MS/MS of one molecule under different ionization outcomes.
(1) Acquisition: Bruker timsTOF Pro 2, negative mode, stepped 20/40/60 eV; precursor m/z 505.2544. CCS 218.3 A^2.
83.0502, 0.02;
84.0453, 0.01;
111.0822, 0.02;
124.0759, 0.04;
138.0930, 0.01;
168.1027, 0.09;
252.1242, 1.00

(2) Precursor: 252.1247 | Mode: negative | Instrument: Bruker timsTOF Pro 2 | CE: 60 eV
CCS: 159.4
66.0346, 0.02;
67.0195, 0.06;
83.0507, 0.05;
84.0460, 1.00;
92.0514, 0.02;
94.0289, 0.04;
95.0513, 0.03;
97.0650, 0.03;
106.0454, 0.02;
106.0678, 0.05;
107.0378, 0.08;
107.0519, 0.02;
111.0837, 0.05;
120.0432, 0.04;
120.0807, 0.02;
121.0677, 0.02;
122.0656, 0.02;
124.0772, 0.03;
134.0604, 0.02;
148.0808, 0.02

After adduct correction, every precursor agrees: 253.1308 from 505.2544 as [2M-H]-, 253.1320 from 252.1247 as [M-H]-.
What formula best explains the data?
C13H19NO4
Write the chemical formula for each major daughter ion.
from the [M-H]- precursor, 107.0378 C6H5NO-; 106.0678 C7H8N-; 84.0460 C4H6NO-; 83.0507 C5H7O-; 67.0195 C4H3O-
Assigned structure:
O=C(O)C1CC1C(=O)N(CC1CCOC1)C1CC1
